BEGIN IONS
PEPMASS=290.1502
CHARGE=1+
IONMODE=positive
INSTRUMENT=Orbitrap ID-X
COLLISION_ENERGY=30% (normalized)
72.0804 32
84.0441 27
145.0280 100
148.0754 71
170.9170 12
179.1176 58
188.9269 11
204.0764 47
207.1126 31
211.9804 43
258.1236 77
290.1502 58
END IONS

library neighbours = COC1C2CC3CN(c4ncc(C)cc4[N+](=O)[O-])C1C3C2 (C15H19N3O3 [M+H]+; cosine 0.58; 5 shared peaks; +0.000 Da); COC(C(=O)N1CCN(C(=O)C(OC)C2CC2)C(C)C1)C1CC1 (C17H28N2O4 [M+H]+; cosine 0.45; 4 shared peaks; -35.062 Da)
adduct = [M+H]+
neutral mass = 289.1426
candidate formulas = C15H19N3O3 (+1.0 ppm), C8H19N9OS (-1.4 ppm), C10H22F3N3OS (-2.2 ppm); 11 CHNOPSFCl formulas within 5 ppm
formula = C15H19N3O3
fragments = 258.1236 C14H16N3O2+, 204.0764 C10H10N3O2+, 179.1176 C10H15N2O+, 148.0754 C9H10NO+, 72.0804 C4H10N+
rdbe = 8
smiles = CN(C(=O)C1CCC(=O)N1)C1CCOC1c1cccnc1
